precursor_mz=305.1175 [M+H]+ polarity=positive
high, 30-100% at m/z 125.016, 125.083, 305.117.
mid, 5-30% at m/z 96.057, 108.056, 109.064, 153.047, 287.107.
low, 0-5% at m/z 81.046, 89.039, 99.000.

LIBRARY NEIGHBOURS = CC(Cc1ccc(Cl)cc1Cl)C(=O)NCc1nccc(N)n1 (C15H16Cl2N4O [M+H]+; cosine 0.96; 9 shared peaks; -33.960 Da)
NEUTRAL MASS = 304.1091
CANDIDATE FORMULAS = C13H22ClN2O2P (-1.7 ppm), C17H17FO4 (-2.8 ppm), C15H17ClN4O (+3.7 ppm), C10H23ClFN2O3P (-5.5 ppm), C14H21ClO5 (+8.1 ppm); 50 CHNOPSFCl formulas within 10 ppm
FORMULA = C15H17ClN4O
FRAGMENTS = 287.107 C15H16ClN4+, 153.047 C9H10Cl+, 125.083 C5H9N4+, 125.016 C7H6Cl+, 96.057 C4H6N3+
DIAGNOSTIC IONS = 125.016 = chlorobenzyl
GROUPS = amide, benzene ring, pyrimidine, aryl chloride
SMILES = CC(Cc1ccccc1Cl)C(=O)NCc1nccc(N)n1
INSTRUMENT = Bruker timsTOF Pro 2
COLLISION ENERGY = 20/40/60 eV combined
CCS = 166.5
